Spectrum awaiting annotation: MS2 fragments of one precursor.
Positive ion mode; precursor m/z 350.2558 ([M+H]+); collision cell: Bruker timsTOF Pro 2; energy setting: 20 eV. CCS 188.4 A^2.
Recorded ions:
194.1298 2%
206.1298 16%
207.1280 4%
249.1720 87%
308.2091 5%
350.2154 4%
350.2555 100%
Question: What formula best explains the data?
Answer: C18H31N5O2
Question: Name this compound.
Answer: N,N-diethyl-2-{4-[1-(propan-2-yl)-1H-pyrazole-5-carbonyl]-1,4-diazepan-1-yl}acetamide
Question: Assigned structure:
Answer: CCN(CC)C(=O)CN1CCCN(C(=O)c2ccnn2C(C)C)CC1
